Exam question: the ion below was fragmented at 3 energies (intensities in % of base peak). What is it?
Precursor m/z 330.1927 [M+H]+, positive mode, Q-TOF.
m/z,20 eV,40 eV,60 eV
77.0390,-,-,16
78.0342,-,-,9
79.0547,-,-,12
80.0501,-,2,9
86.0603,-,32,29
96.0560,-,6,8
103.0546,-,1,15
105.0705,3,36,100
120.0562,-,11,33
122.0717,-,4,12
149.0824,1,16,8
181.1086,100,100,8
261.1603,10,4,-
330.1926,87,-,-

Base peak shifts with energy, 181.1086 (C8H13N4O+) first, then 105.0705 (C8H9+) at the top of the ramp.
Fragments	261.1603 C15H21N2O2+, 181.1086 C8H13N4O+, 149.0824 C7H9N4+, 122.0717 C6H8N3+, 120.0562 C6H6N3+, 105.0705 C8H9+, 103.0546 C8H7+, 86.0603 C4H8NO+
Formula	C17H23N5O2
Smiles	COC1CC(c2ncn[nH]2)N(CC(=O)NCc2ccccc2C)C1
Name	2-[(2S,4R)-4-methoxy-2-(1H-1,2,4-triazol-5-yl)pyrrolidin-1-yl]-N-[(2-methylphenyl)methyl]acetamide
